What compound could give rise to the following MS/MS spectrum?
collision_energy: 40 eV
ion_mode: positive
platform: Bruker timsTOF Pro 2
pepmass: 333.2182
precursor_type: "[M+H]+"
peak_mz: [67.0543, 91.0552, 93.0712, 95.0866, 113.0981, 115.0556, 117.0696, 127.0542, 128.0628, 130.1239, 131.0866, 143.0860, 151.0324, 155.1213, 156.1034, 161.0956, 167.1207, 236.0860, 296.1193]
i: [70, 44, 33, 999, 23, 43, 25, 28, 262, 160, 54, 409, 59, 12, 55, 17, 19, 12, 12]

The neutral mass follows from [M+H]+ as 333.2182 - 1.0073 = 332.2109 Da.
Q: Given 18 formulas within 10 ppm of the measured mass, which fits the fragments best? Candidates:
C19H28N2O3 +2.8 ppm, 96%
C17H25FN6 -4.7 ppm, 92%
C14H26F2N6O -8.1 ppm, 91%
C24H28O -9.3 ppm, 86%
Result: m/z 156.1034 explained (C8H14NO2+, C19H28N2O3); not explained (C17H25FN6).
The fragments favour C19H28N2O3 (+2.8 ppm; RDBE 7).
Key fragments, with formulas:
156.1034 C8H14NO2+, loss of C11H15NO
143.0860 C11H11+, loss of C8H18N2O3
131.0866 C10H11+, loss of C9H18N2O3
130.1239 C7H16NO+, loss of C12H13NO2
128.0628 C10H8+, loss of C9H21N2O3
115.0556 C9H7+, loss of C10H22N2O3
95.0866 C7H11+, loss of C12H18N2O3
91.0552 C7H7+, loss of C12H22N2O3; benzyl/tropylium
67.0543 C5H7+, loss of C14H22N2O3
Substructure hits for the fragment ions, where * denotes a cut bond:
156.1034 *C(=O)NC1CCCCC1CO
130.1239 *NC1CCCCC1CO
95.0866 *CC1CCCCC1*
91.0552 *C(*)c1ccccc1
Correct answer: O=C(NCC1CCOC1c1ccccc1)NC1CCCCC1CO with formula C19H28N2O3
Similar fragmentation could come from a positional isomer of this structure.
